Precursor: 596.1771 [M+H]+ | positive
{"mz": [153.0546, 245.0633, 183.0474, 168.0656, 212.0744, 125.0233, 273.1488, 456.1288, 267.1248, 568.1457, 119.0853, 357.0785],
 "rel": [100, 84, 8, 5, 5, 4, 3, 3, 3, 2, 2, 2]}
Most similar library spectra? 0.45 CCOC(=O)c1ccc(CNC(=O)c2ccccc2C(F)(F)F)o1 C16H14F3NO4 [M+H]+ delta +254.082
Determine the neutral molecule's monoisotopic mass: 595.1698
Formula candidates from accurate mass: C31H33NO7S2 (0.0 ppm), C29H32F3NO5S2 (+4.1 ppm), C20H31Cl2N9O8 (+4.3 ppm), C19H31F2N3O16 (+4.3 ppm), C29H36ClFNO5PS (-4.4 ppm); 374 CHNOPSFCl formulas within 5 ppm
Which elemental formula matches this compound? C31H33NO7S2
Fragment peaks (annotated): 245.0633 C14H13O2S+; 212.0744 C10H14NO2S+; 183.0474 C9H11O2S+; 168.0656 C8H10NO3+; 153.0546 C8H9O3+
Into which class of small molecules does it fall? Benzenoids > Benzene and substituted derivatives > Biphenyls and derivatives
Detected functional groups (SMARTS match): ester; sulfone; sulfonamide; benzene ring; furan
Structure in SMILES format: CCOC(=O)c1ccc(CN(Cc2ccc(-c3cccc(S(C)(=O)=O)c3)cc2)S(=O)(=O)c2c(C)cc(C)cc2C)o1
MS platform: Orbitrap ID-X
CE: NCE 15
